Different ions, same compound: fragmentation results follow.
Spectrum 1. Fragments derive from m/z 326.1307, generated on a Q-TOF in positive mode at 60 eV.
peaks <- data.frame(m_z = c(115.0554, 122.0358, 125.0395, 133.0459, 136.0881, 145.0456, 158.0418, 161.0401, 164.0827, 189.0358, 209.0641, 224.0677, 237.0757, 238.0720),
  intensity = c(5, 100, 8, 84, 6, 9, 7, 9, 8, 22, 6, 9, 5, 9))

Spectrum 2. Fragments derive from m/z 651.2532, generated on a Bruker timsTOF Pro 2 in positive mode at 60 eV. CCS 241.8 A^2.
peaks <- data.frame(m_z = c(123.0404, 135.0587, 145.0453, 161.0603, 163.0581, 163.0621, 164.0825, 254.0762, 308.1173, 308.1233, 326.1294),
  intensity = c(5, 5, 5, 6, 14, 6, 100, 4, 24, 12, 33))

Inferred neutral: 325.1234 from 326.1307 as [M+H]+, 325.1230 from 651.2532 as [2M+H]+
Give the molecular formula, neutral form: C18H16FN3O2. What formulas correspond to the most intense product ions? from the [2M+H]+ precursor, 326.1294 C18H17FN3O2+; 145.0453 C10H6F+; 135.0587 C9H8F+. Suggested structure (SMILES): O=C(Nc1cc2n(n1)CCCC2)c1occc1-c1ccc(F)cc1.
